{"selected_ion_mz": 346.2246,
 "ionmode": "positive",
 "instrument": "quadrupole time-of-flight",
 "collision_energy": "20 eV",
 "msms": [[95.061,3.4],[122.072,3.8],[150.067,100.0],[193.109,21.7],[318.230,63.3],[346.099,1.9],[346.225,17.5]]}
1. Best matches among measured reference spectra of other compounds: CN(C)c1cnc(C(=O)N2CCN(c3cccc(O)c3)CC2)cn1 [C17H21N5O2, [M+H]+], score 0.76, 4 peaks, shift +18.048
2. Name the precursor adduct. [M+H]+
3. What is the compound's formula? C18H27N5O2
4. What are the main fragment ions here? 318.230 C17H28N5O+, 193.109 C9H13N4O+, 150.067 C7H8N3O+, 122.072 C6H8N3+, 95.061 C5H7N2+
5. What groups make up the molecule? amide, lactam, piperazine
6. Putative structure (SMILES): CN(C)c1cnc(C(=O)N2CCNC(=O)C2CC2CCCCC2)cn1
